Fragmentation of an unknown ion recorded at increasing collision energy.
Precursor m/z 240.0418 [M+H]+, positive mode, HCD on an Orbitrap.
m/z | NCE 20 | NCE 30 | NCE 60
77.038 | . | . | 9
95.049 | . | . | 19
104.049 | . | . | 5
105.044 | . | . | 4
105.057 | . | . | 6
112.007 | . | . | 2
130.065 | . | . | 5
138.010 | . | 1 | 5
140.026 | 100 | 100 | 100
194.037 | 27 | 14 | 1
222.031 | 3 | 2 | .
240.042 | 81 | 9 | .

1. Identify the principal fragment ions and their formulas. 194.037 C10H9ClNO+, 140.026 C7H7ClN+
2. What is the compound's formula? C11H10ClNO3
3. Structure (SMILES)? O=C(O)C1CC(=O)N(c2ccccc2Cl)C1
